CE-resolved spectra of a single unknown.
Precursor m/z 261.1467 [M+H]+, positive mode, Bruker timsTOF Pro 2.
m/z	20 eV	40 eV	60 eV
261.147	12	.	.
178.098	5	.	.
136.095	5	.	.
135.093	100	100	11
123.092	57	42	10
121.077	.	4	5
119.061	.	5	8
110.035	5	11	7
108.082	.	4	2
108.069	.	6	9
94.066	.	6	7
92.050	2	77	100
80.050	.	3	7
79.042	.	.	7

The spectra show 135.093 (C8H11N2+) as the strongest signal at low energy, with 92.050 (C6H6N+) taking its place at high energy.
{"formula": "C12H16N6O", "smiles": "CN(C)c1ncccc1CNC(=O)Nc1cn[nH]c1"}
